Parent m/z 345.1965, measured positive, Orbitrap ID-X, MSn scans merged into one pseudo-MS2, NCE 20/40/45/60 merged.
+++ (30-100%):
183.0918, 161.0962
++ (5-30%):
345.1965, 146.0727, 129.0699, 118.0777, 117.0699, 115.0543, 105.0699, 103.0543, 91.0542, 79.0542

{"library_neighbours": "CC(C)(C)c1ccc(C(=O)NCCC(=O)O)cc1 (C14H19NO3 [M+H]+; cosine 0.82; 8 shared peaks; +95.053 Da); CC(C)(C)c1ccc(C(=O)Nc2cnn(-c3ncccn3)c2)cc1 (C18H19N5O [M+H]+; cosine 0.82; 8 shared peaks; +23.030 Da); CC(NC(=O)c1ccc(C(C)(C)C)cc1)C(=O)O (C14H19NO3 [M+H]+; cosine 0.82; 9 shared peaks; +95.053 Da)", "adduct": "[M+H]+", "formula": "C23H24N2O", "fragments": "183.0918 C12H11N2+; 161.0962 C11H13O+; 146.0727 C10H10O+; 118.0777 C9H10+; 117.0699 C9H9+", "rdbe": "13", "smiles": "CC(C)(C)c1ccc(C(=O)Nc2ccc(Nc3ccccc3)cc2)cc1"}
